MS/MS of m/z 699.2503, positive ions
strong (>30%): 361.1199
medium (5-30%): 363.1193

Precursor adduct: [2M+Na]+. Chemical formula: C16H22N2O4S. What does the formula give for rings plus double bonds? 7. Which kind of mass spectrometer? Bruker timsTOF Pro 2. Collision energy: 20 eV. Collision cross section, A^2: 266.3.
